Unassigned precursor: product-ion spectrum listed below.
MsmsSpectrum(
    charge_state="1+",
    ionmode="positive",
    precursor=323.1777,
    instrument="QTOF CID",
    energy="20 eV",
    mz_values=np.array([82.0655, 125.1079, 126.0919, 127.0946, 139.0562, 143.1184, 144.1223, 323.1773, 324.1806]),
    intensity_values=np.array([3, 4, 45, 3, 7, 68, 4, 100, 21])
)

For [M+H]+ the neutral molecule weighs 323.1777 - 1.0073 = 322.1704.
formula_candidates=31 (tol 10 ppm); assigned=C17H23FN2O3; error=+3.6 ppm; rdbe=7
Working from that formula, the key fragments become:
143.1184 C7H15N2O+, loss of C10H9FO2
139.0562 C8H8FO+, loss of C9H16N2O2
126.0919 C7H12NO+, loss of C10H12FNO2
125.1079 C7H13N2+, loss of C10H11FO3
Cleaved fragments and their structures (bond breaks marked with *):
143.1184 *N1CCC(CC(N)=O)CC1
139.0562 *Cc1ccc(OC)c(F)c1
Verdict: COc1ccc(CCC(=O)N2CCC(CC(N)=O)CC2)cc1F (formula C17H23FN2O3).
